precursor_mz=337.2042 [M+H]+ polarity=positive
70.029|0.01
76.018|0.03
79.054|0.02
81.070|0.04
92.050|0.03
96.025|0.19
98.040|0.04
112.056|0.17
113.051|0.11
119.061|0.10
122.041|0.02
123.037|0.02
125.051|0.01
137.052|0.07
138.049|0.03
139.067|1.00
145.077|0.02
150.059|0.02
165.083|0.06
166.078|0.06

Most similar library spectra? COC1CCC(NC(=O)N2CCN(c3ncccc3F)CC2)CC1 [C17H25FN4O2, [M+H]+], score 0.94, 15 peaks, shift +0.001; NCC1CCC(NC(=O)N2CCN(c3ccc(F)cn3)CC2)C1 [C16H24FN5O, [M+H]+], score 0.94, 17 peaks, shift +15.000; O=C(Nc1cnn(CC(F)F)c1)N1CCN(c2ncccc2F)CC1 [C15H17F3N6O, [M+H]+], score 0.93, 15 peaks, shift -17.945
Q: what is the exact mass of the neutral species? 336.1962
Formula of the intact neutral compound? C17H25FN4O2
Deduced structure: c1(F)cccnc1N1CCN(C(=O)NC2CCCCC2OC)CC1
Instrument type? Bruker timsTOF Pro 2
CE: 60 eV
CCS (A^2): 181.8
